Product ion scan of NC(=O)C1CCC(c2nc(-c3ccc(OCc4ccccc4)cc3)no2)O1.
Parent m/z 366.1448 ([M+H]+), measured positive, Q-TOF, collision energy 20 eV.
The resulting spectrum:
86.0609 44
114.0557 100
142.0505 3
225.1031 16
293.1291 9
CCS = 193.9
